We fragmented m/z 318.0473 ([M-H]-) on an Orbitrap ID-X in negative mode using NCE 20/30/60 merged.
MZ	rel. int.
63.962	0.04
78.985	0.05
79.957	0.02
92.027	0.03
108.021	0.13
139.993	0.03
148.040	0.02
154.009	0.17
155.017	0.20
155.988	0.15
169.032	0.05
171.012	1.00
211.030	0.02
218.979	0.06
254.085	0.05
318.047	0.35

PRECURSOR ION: C12H16NO5S2-
FRAGMENTS: 218.979 C7H7O4S2-; 155.017 C7H7O2S-; 154.009 C7H6O2S-; 78.985 CH3O2S-; 63.962 O2S-
FORMULA: C12H17NO5S2
SMILES: CS(=O)(=O)c1ccc(S(=O)(=O)NC2(CO)CCC2)cc1
